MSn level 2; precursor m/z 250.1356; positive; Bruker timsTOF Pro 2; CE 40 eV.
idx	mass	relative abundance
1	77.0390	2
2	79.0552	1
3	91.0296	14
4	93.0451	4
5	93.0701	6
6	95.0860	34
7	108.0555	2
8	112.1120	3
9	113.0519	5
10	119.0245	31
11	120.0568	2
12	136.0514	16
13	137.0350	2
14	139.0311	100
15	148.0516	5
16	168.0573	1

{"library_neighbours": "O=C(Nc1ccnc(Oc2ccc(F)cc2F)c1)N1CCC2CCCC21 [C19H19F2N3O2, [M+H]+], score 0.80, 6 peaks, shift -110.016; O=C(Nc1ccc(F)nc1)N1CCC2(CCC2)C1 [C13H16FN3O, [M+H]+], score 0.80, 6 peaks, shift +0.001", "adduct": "[M+H]+", "formula": "C13H16FN3O", "groups": "urea; pyridine; aryl fluoride", "name": "rac-(1R,6R)-N-(2-fluoropyridin-3-yl)-7-azabicyclo[4.2.0]octane-7-carboxamide", "smiles": "O=C(Nc1cccnc1F)N1CC2CCCCC21"}
